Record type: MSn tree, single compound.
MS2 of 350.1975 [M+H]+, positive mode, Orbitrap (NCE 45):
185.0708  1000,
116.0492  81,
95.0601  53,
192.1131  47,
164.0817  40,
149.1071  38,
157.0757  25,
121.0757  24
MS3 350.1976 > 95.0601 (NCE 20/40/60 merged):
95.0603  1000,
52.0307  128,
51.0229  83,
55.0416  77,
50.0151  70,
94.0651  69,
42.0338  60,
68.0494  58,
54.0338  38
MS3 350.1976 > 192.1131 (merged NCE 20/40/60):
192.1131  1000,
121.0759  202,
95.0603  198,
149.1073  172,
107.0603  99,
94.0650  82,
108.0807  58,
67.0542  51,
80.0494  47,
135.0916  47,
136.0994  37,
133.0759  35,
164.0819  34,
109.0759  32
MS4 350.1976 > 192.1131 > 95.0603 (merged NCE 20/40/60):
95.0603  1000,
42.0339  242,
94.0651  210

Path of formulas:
C20H24N5O+ -(C15H17N3O)-> C5H7N2+
C20H24N5O+ -(C10H10N2)-> C10H14N3O+ -(C5H7NO)-> C5H7N2+
- State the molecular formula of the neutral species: C20H23N5O
- Enter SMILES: Cn1nc(-c2ccccc2)cc1C(=O)N1CCC(c2ccnn2C)CC1
